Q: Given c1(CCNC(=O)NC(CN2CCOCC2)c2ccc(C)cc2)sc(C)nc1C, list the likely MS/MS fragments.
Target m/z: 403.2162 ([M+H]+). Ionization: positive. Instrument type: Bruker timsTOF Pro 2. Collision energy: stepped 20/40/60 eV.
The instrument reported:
204.139, 1000 | 403.217, 442 | 134.097, 193 | 316.148, 139 | 119.086, 132 | 247.145, 129 | 183.059, 116 | 221.165, 88
